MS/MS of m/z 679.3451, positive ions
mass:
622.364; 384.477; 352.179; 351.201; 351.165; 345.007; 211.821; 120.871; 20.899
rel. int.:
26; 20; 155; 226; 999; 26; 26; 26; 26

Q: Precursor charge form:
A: [2M+Na]+
Q: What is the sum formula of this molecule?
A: C19H24N2O3
Q: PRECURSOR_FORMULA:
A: C38H48N4NaO6+
Q: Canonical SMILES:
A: CCCOc1nc2ccccc2cc1C(=O)N(C)CC1CC(O)C1
Q: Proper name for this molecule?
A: N-methyl-2-propoxy-N-{[(1s,3s)-3-hydroxycyclobutyl]methyl}quinoline-3-carboxamide
Q: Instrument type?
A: Bruker timsTOF Pro 2
Q: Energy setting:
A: 40 eV
Q: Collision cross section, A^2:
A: 292.4
